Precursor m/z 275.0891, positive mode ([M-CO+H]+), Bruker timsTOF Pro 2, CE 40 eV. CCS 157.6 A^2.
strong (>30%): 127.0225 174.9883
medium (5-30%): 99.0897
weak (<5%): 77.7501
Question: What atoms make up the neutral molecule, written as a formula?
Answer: C12H18N2O3S2
Question: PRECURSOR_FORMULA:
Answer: C11H19N2O2S2+
Question: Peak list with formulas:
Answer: 174.9883 C6H7O2S2+; 99.0897 C5H11N2+
Question: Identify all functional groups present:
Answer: lactam, sulfonamide, thiophene
Question: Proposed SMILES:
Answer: Cc1cc(C)c(S(=O)(=O)N2CCCNC(=O)C2C)s1
Question: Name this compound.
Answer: 4-[(3,5-dimethylthiophen-2-yl)sulfonyl]-3-methyl-1,4-diazepan-2-one
